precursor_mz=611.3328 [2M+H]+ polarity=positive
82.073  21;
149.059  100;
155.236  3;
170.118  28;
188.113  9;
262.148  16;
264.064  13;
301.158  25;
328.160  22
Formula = C17H23NO4
Fragments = 170.118 C9H16NO2+; 149.059 C9H9O2+
Smiles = COCC(=O)NCC1(c2ccc3c(c2)OCCO3)CCCC1
Instrument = Bruker timsTOF Pro 2
Collision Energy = 60 eV
Ccs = 237.1
